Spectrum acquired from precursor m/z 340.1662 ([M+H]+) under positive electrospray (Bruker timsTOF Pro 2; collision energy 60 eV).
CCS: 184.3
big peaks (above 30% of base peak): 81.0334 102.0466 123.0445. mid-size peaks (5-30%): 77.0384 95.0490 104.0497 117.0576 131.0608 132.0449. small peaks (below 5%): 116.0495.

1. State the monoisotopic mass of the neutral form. 339.1583
2. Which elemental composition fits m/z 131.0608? C8H7N2+
3. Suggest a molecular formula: C19H21N3O3
4. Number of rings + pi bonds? 11
5. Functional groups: amide; benzene ring; furan
6. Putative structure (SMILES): CCCc1nc(C(NC(=O)c2cc(C)oc2C)c2ccccc2)no1
